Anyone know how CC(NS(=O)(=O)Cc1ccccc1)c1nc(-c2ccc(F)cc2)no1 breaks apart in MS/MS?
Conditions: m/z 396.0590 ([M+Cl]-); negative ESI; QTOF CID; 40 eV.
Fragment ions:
Product m/z = 196.044; 155.017; 132.083; 104.989
relative abundance = 100; 14; 7; 74
ion = C9H10NO2S-; C7H7O2S-; -; C2H3NO2S-
Collision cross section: 191.5
